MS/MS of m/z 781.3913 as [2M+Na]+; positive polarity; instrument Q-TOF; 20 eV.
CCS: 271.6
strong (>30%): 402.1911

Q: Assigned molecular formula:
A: C21H25N5O2
Q: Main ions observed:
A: 402.1911 C21H25N5NaO2+
